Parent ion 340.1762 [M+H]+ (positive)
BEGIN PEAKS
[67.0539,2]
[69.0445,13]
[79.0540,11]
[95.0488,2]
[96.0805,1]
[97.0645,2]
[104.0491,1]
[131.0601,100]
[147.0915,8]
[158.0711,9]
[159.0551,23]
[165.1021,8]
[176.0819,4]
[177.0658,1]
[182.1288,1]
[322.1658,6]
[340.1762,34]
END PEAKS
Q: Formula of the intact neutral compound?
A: C18H21N5O2
Q: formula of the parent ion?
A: C18H22N5O2+
Q: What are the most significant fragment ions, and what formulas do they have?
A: 322.1658 C18H20N5O+; 165.1021 C9H13N2O+; 159.0551 C9H7N2O+; 158.0711 C9H8N3+; 147.0915 C9H11N2+; 131.0601 C8H7N2+; 79.0540 C6H7+; 69.0445 C3H5N2+
Q: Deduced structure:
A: c12cccnc1c(CC(=O)NC1CC(Cn3cccn3)CC1O)c[nH]2
Q: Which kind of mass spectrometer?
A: Orbitrap ID-X
Q: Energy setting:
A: merged NCE 20/30/60
